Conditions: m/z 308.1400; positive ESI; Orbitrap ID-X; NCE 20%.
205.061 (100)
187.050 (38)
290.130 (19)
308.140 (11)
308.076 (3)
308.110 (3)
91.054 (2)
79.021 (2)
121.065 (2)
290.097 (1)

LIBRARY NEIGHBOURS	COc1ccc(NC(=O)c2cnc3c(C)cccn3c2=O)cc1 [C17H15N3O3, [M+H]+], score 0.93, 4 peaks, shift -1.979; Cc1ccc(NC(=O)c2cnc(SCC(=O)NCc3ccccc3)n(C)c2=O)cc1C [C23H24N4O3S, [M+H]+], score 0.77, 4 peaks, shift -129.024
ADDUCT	[M+H]+
CANDIDATE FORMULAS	C12H22ClF4NO (+0.4 ppm), C18H17N3O2 (+2.1 ppm), C8H15F2N9O2 (+3.4 ppm); 19 CHNOPSFCl formulas within 5 ppm
FORMULA	C18H17N3O2
PRECURSOR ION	C18H18N3O2+
FRAGMENTS	290.130 C18H16N3O+; 187.050 C10H7N2O2+
SMILES	Cc1ccc2c(=O)c(C(=O)Nc3ccc(C)c(C)c3)c[nH]c2n1
